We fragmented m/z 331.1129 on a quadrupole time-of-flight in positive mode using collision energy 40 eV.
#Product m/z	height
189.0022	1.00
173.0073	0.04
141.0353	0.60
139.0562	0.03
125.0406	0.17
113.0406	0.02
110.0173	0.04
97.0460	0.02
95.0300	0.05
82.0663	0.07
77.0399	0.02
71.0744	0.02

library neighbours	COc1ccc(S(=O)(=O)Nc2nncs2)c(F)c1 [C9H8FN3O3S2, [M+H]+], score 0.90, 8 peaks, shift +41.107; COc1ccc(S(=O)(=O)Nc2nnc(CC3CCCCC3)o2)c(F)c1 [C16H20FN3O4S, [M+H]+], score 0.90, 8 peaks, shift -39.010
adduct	[M+H]+
candidate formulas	C14H19FN2O4S (+2.0 ppm), C9H15ClN10O2 (-3.6 ppm), C15H12F2N6O (+4.7 ppm), C14H22ClF3OS (+7.3 ppm); 72 CHNOPSFCl formulas within 10 ppm
formula	C14H19FN2O4S
precursor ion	C14H20FN2O4S+
fragments	189.0022 C7H6FO3S+, 125.0406 C7H6FO+, 82.0663 C5H8N+
groups	lactam; methoxy; sulfonamide; benzene ring; aryl fluoride
smiles	c1(OC)ccc(S(=O)(=O)N2CCCNC(=O)C2CC)c(F)c1
